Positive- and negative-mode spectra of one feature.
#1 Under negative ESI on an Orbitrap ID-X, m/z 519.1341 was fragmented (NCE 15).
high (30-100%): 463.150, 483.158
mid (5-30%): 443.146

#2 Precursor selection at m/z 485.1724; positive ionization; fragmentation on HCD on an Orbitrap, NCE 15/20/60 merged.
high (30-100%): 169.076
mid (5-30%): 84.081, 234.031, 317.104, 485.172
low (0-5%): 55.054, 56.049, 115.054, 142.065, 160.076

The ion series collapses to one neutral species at 484.1647 from 519.1341 as [M+Cl]-; 484.1651 from 485.1724 as [M+H]+.
formula	C24H23F3N6S
fragments	from the [M+Cl]- precursor, 483.158 C24H22F3N6S-, 463.150 C24H21F2N6S-, 443.146 C24H20FN6S-
smiles	Cc1c(CN2CCC(Nc3ncnc4sc(CC(F)(F)F)cc34)CC2)ccc2[nH]c(C#N)cc12
